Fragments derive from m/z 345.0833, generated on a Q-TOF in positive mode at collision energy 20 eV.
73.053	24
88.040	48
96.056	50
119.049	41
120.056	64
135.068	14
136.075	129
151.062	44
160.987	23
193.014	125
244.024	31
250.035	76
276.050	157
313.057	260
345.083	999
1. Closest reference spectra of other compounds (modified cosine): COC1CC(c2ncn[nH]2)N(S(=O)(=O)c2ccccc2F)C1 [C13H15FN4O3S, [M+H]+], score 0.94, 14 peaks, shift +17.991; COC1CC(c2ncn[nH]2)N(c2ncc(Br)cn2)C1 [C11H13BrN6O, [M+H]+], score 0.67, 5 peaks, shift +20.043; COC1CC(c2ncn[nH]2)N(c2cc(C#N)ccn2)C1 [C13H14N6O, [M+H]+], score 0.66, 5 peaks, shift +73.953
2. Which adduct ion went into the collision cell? [M+H]+
3. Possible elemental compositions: C13H14F2N4O3S (+1.6 ppm), C20H15ClF2O (-5.6 ppm), C9H16F4O9 (+8.7 ppm), C12H16N4O6S (-8.8 ppm); 113 CHNOPSFCl formulas within 10 ppm
4. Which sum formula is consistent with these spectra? C13H14F2N4O3S
5. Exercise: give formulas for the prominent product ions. 313.057 C12H11F2N4O2S+; 276.050 C11H12F2NO3S+; 250.035 C9H10F2NO3S+; 120.056 C6H6N3+; 96.056 C4H6N3+
6. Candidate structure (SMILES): COC1CC(c2ncn[nH]2)N(S(=O)(=O)c2cccc(F)c2F)C1
7. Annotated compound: 5-[(2S,4R)-1-(2,3-difluorobenzenesulfonyl)-4-methoxypyrrolidin-2-yl]-1H-1,2,4-triazole
